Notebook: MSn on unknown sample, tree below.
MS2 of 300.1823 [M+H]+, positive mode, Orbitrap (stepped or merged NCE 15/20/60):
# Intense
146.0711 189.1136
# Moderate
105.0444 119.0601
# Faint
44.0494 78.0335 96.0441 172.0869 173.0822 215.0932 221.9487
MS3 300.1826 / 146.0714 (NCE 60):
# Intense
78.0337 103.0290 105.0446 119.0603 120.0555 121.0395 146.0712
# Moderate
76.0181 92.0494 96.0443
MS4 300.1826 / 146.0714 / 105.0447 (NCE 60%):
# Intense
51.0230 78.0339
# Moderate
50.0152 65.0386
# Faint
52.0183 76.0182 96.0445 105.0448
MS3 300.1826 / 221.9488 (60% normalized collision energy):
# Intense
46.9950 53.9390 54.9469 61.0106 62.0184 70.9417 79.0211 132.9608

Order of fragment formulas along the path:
C16H22N5O+, minus C8H14N2O gives C8H8N3+, minus C2H3N gives C6H5N2+
1. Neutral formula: C16H21N5O
2. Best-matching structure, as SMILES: N#Cc1cccnc1N1CCN(C(=O)NCC2CCC2)CC1
